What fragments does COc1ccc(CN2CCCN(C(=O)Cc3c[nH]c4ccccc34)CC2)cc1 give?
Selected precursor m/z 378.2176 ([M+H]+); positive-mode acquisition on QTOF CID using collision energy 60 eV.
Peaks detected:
77.0392 | 8%
78.0470 | 6%
91.0549 | 9%
106.0417 | 2%
121.0654 | 100%
CCS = 187.3
